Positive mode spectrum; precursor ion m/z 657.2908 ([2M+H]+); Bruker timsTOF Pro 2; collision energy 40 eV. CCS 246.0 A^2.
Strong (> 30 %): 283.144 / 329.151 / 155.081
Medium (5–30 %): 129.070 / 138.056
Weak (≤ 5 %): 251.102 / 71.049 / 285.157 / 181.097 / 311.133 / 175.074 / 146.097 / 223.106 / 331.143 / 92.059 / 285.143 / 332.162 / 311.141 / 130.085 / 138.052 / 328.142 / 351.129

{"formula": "C18H20N2O4", "smiles": "CC(C)c1cc(C(=O)N2C(C(=O)O)CCC2c2ccccc2)no1", "name": "(5S)-5-phenyl-1-[5-(propan-2-yl)-1,2-oxazole-3-carbonyl]pyrrolidine-2-carboxylic acid"}
